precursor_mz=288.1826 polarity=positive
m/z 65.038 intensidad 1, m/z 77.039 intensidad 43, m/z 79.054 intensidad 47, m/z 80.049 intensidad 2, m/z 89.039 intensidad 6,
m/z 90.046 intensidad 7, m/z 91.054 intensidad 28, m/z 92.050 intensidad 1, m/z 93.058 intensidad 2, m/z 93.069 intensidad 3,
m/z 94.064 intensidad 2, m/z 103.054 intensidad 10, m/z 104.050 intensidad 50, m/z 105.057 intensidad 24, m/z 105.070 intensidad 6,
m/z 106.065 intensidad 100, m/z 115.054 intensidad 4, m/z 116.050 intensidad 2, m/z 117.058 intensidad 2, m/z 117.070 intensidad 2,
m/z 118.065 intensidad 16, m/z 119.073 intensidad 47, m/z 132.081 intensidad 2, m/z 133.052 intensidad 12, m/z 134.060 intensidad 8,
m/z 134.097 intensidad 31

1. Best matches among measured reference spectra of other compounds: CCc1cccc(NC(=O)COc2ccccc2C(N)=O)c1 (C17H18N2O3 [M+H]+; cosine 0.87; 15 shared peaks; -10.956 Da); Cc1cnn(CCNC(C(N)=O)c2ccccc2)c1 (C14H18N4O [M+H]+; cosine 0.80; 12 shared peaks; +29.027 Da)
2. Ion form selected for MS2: [M+H]+
3. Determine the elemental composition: C15H21N5O
4. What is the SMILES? CCc1ccc(NC(=O)Cn2nnnc2C(C)(C)C)cc1
5. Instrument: Bruker timsTOF Pro 2
6. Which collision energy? 60 eV
7. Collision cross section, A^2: 178.0
